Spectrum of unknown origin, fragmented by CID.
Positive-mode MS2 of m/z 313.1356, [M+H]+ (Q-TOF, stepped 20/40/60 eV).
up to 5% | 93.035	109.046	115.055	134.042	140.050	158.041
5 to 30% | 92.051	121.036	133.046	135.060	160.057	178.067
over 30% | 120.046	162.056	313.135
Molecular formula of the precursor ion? C18H18FN2O2+. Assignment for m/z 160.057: C10H7FN+. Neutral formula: C18H17FN2O2. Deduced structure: CC(=O)Nc1ccc(C(=O)N2CCc3cccc(F)c3C2)cc1.
